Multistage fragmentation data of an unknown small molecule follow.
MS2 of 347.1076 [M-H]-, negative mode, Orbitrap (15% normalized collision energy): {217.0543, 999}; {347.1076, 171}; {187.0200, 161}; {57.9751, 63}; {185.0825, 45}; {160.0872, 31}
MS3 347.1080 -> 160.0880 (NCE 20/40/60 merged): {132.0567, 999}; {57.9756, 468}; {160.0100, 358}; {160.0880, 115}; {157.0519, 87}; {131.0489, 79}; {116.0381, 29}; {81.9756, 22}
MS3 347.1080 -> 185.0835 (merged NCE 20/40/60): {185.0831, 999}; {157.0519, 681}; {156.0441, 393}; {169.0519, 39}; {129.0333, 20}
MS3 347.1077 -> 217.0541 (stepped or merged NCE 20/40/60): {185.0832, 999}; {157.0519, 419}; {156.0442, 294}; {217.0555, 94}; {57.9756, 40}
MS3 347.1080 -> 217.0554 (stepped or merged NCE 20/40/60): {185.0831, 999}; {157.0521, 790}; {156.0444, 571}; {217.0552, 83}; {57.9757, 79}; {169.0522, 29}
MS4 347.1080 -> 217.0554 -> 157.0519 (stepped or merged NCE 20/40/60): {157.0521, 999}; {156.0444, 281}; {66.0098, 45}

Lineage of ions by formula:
C18H15N6S- -(C8H6N2S)-> C10H9N4-
C18H15N6S- -(C8H6N2)-> C10H9N4S- -(C2H4S)-> C8H5N4-
Q: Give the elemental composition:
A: C18H16N6S
Q: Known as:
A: 1H-benzimidazol-2-ylmethyl 9-ethyl-9H-[1,2,4]triazolo[4,3-a]benzimidazol-3-yl sulfide
Q: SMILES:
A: CCn1c2ccccc2n2c(SCc3nc4ccccc4[nH]3)nnc12
